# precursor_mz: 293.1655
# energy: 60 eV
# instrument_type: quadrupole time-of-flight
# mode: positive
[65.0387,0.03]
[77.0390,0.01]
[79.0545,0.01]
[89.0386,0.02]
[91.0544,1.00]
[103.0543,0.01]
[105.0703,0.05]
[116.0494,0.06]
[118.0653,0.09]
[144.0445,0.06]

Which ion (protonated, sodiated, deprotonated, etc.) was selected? [M+H]+. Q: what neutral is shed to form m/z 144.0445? C10H15N. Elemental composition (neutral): C19H20N2O. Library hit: N-(2-methyl-1-phenylpropyl)-1H-indole-3-carboxamide. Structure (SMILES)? CC(C)C(NC(=O)c1c[nH]c2ccccc12)c1ccccc1.
